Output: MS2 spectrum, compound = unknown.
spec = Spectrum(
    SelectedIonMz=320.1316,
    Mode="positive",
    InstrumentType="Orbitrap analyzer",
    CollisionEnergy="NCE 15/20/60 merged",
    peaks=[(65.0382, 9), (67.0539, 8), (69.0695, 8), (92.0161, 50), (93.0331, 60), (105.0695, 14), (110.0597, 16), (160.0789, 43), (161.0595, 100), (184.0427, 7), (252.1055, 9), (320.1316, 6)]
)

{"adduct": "[M+H]+", "formula": "C17H21NO3S", "smiles": "S(CC(=O)NCC(c1ccco1)c1ccco1)C1CCCC1"}
